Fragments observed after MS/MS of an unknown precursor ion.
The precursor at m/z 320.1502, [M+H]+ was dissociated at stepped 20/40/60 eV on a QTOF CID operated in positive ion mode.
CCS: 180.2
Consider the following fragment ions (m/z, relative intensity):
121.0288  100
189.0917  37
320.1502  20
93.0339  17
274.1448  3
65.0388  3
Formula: C17H21NO5
Compound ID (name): 4-[4-(cyclopentyloxy)benzoyl]morpholine-2-carboxylic acid
Which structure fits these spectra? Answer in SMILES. O=C(O)C1CN(C(=O)c2ccc(OC3CCCC3)cc2)CCO1
